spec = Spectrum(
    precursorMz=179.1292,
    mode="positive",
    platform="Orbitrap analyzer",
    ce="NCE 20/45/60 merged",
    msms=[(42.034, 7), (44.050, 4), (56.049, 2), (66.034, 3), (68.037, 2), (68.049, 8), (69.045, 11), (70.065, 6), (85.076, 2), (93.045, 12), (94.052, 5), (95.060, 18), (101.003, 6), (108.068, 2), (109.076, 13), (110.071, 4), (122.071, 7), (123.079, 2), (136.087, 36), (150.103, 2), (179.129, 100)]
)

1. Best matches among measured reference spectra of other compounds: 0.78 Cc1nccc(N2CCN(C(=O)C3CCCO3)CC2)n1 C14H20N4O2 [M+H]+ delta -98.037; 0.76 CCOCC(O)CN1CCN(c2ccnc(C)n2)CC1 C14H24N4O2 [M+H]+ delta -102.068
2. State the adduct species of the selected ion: [M+H]+
3. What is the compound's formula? C9H14N4
4. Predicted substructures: secondary amine; piperazine; pyrimidine
5. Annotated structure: c1(N2CCNCC2)ccnc(C)n1
